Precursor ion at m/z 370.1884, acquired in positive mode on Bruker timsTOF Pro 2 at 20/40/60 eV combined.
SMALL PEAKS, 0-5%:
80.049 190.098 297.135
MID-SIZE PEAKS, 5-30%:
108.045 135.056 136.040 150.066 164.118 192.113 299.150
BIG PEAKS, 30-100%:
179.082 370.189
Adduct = [M+H]+
Neutral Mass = 369.1801
Precursor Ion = C19H24N5O3+
Fragments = 179.082 C9H11N2O2+; 136.040 C7H6NO2+; 108.045 C6H6NO+
Formula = C19H23N5O3
Rdbe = 11
Groups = amide; phenol; aniline nitrogen; pyridine; morpholine; pyrrolidine; pyrimidine
Smiles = Cc1cc(C(=O)N2CCOC(c3ccnc(N4CCCC4)n3)C2)cc(O)n1
